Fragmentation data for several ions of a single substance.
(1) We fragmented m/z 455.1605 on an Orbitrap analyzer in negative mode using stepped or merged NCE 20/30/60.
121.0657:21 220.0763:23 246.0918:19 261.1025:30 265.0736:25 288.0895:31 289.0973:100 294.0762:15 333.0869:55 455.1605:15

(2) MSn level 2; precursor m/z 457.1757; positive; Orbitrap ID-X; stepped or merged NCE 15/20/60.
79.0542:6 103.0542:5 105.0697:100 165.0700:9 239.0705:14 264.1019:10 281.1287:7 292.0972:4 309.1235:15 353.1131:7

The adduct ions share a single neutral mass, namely 456.1678 from 455.1605 as [M-H]-; 456.1684 from 457.1757 as [M+H]+.
- Formula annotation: C27H24N2O5
- What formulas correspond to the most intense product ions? from the [M-H]- precursor, 333.0869 C19H13N2O4-, 289.0973 C18H13N2O2-, 261.1025 C17H13N2O-, 246.0918 C17H12NO-, 121.0657 C8H9O-
- So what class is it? Benzenoids > Benzene and substituted derivatives > Biphenyls and derivatives
- Deduced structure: Cc1noc(-c2ccc(-c3ccc(CC(=O)O)cc3)cc2)c1NC(=O)OC(C)c1ccccc1
